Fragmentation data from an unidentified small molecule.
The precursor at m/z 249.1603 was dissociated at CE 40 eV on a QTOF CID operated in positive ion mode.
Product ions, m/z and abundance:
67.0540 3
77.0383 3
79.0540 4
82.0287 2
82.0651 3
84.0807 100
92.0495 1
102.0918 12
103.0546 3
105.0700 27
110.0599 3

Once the [M+H]+ adduct is accounted for, M = 249.1603 - 1.0073 = 248.1530 Da.
A 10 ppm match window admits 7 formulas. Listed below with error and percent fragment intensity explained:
C7H20N8S -0.6 ppm, 79%
C14H20N2O2 +2.2 ppm, 100%
C7H17FN8O +8.4 ppm, 97%
Fragment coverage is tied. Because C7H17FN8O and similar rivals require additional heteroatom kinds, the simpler C14H20N2O2 is chosen (+2.2 ppm; RDBE 6).
Interpretation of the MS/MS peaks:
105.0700 C8H9+, loss of C6H12N2O2
103.0546 C8H7+, loss of C6H14N2O2
102.0918 C5H12NO+, loss of C9H9NO
84.0807 C5H10N+, loss of C9H11NO2; tetrahydropyridinium (piperidine type)
79.0540 C6H7+, loss of C8H14N2O2
Give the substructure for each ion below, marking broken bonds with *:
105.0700 *CCc1ccccc1
103.0546 *CCc1ccccc1
102.0918 *N1CCCC(O)C1
84.0807 *C1CCCN(*)C1
Result: 3-hydroxy-N-(2-phenylethyl)piperidine-1-carboxamide | C14H20N2O2 | O=C(NCCc1ccccc1)N1CCCC(O)C1
